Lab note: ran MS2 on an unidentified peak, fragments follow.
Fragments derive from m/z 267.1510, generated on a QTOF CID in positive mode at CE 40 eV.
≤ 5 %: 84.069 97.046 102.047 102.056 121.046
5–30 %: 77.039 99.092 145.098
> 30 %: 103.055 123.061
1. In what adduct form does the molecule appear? [M+H]+
2. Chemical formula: C14H19FN2O2
3. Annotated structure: CC(c1ccc(F)cc1)N1CCN(CC(=O)O)CC1
